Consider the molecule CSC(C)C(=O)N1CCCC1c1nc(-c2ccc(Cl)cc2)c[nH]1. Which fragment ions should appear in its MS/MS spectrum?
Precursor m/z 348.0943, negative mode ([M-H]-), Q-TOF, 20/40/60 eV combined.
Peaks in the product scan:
m/z	RelativeIntensity	ion
177.023	5.7	C9H6ClN2-
202.018	8.5	C10H5ClN3-
216.046	3.7
217.054	47.1	C12H10ClN2-
218.052	13.6
229.054	29.3	C13H10ClN2-
246.080	100.0	C13H13ClN3-
302.106	3.5	C16H17ClN3O-
348.094	82.5	C17H19ClN3OS-
